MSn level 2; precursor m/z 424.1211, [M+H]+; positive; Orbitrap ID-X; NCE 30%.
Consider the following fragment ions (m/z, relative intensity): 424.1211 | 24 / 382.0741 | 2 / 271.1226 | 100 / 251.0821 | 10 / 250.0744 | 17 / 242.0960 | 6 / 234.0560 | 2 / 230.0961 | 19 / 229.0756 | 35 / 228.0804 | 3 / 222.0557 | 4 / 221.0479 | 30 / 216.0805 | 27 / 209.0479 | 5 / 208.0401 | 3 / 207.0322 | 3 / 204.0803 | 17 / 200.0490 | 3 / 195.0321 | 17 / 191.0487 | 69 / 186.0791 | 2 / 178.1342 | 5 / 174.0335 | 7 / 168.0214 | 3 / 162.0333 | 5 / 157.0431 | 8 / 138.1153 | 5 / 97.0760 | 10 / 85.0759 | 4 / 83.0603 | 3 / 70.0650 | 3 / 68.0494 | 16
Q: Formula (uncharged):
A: C18H22ClN5O3S
Q: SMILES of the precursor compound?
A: C(C)(C)n1cnc(S(=O)(=O)N(C)C2CN(Cc3noc4ccc(Cl)cc34)C2)c1
